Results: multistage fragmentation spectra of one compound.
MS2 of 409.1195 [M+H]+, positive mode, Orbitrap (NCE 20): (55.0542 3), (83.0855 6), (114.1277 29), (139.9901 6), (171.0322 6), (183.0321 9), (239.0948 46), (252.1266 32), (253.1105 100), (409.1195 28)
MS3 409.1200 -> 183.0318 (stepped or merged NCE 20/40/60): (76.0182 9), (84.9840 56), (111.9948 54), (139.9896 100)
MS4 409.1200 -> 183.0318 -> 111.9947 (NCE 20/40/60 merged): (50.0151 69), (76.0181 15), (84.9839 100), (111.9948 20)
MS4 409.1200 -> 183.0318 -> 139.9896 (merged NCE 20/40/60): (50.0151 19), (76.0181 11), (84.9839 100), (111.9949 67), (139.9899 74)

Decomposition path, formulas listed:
C19H23Cl2N4O2+ -(C11H15ClN2O)-> C8H8ClN2O+ -(C3H5NO)-> C5H3ClN+
C19H23Cl2N4O2+ -(C11H15ClN2O)-> C8H8ClN2O+ -(C2H5N)-> C6H3ClNO+
Formula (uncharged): C19H22Cl2N4O2. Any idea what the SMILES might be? CC(C)CC(CN(C)C(=O)c1ccncc1Cl)NC(=O)c1ccncc1Cl.
